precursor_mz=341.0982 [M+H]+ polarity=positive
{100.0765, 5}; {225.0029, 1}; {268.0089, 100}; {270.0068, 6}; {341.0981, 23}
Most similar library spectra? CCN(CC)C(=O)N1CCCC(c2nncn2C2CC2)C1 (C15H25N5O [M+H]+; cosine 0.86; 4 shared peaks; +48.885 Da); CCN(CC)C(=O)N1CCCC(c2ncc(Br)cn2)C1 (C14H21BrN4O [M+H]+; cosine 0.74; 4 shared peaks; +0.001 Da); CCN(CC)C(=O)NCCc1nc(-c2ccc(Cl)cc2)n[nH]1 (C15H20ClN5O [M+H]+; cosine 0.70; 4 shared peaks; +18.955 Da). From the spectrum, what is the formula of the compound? C14H21BrN4O. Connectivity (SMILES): CC(C)N(C)C(=O)N1CCCC(c2ncc(Br)cn2)C1. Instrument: Bruker timsTOF Pro 2. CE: 20 eV. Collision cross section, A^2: 170.6.
